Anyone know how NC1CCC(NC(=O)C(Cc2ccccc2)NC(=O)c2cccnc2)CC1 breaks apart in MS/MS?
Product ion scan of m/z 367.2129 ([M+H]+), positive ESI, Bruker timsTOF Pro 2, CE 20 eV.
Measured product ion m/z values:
| Peak m/z | I | Ion |
| :-: | :-: | :-: |
| 81.071 | 51 | C6H9+ |
| 98.098 | 293 | C6H12N+ |
| 106.030 | 62 | C6H4NO+ |
| 115.124 | 634 | C6H15N2+ |
| 225.103 | 999 | C14H13N2O+ |
| 253.098 | 315 | C15H13N2O2+ |
| 349.203 | 31 | C21H25N4O+ |
| 350.188 | 241 | C21H24N3O2+ |
| 367.214 | 701 | C21H27N4O2+ |
